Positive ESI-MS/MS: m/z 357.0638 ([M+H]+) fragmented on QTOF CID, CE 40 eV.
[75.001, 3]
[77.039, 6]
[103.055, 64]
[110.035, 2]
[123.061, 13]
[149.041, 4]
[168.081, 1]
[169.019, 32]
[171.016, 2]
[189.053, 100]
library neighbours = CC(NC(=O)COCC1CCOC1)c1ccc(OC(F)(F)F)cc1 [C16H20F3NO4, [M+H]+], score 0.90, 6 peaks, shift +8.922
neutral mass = 356.0555
formula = C14H11F3N4O2S
fragments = 189.053 C9H8F3O+; 103.055 C8H7+; 77.039 C6H5+
groups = benzene ring, trifluoromethyl
smiles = CC(Nc1nnc(-c2ccon2)s1)c1ccc(OC(F)(F)F)cc1
